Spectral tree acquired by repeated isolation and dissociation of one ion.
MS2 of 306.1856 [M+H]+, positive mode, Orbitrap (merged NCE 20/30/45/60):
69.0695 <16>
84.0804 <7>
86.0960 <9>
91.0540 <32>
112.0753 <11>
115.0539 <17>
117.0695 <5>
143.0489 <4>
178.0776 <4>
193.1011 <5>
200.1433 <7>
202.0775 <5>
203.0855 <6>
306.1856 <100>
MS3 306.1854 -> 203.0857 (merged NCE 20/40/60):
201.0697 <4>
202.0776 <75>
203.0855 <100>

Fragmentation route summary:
C21H24NO+ -(C5H13NO)-> C16H11+
{"formula": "C21H23NO", "smiles": "O=C(C1CC1(c1ccccc1)c1ccccc1)N1CCCCC1"}
